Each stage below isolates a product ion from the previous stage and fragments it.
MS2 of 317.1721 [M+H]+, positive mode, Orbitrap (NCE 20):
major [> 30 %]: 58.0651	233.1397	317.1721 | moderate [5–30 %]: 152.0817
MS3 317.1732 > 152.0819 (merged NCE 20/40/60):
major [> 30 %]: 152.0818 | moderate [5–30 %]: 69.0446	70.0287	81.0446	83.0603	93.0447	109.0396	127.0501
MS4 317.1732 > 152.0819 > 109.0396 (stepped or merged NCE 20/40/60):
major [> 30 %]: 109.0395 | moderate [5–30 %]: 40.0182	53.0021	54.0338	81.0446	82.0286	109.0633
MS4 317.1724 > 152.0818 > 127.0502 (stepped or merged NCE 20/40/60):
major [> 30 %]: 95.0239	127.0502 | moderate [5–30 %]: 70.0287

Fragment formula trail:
C15H21N6O2+ -(C8H11N3O)-> C7H10N3O+ -(C2H5N)-> C5H5N2O+
{"formula": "C15H20N6O2", "smiles": "COc1ccnc(N2CC3CN(Cc4nc(C)no4)CC3C2)n1"}
